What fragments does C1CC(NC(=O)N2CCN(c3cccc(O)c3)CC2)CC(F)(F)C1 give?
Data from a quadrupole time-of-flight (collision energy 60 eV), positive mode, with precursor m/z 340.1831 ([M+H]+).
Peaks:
above 30% of base peak	136.076
5-30%	91.055 94.042 118.066 122.061 134.060 179.118
below 5%	77.040 79.055 93.034 99.061 106.066 107.050 108.081 116.050 117.057 119.073 133.053 148.075 177.102
Ion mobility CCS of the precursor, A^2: 181.5
